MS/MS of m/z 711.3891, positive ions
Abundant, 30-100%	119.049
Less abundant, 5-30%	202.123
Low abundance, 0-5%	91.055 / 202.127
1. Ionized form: [2M+H]+
2. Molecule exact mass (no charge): 355.1896
3. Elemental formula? C20H25N3O3
4. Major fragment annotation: 202.123 C13H16NO+, 119.049 C8H7O+, 91.055 C7H7+
5. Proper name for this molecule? 1-(4-methylbenzoyl)-2-[5-(oxan-4-yl)-1,3,4-oxadiazol-2-yl]piperidine
6. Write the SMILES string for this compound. O1CCC(c2nnc(C3CCCCN3C(=O)c3ccc(C)cc3)o2)CC1
7. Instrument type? Bruker timsTOF Pro 2
8. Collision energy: 60 eV
9. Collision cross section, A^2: 277.9
